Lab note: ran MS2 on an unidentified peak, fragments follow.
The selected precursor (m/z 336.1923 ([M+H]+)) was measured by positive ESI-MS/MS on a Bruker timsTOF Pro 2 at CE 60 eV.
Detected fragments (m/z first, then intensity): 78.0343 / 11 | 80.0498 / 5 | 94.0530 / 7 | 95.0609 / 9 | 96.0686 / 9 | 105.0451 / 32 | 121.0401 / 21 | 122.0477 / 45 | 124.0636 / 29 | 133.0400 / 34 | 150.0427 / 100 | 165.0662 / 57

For [M+H]+ the neutral molecule weighs 336.1923 - 1.0073 = 335.1850.
Formula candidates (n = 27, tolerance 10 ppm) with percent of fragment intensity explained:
C17H25N3O4 +1.5 ppm, 100%
C10H22FN9O3 +6.1 ppm, 60%
C12H23F2N7O2 -9.3 ppm, 60%
C13H21N9O2 +9.6 ppm, 100%
Candidates C17H25N3O4 and C13H21N9O2 share identical fragment coverage; final call C17H25N3O4 (+1.5 ppm, RDBE 7).
Which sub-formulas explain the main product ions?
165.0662 C8H9N2O2+, loss of C9H17NO2
150.0427 C7H6N2O2+, loss of C10H20NO2
133.0400 C7H5N2O+, loss of C10H21NO3
122.0477 C6H6N2O+, loss of C11H20NO3
105.0451 C6H5N2+, loss of C11H21NO4
Formula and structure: C17H25N3O4; C(=O)(Nc1ccc(OC)nc1C)NC(C)C1CC(C(=O)O)C1(C)C
